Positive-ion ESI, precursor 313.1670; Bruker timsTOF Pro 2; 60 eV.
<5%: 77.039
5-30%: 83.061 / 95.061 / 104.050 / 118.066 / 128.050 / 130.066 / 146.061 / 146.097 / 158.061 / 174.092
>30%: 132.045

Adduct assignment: [M+H]+
Based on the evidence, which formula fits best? C17H20N4O2
Compound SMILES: C(Cc1ncc[nH]1)NC(=O)CCC1Cc2ccccc2NC1=O
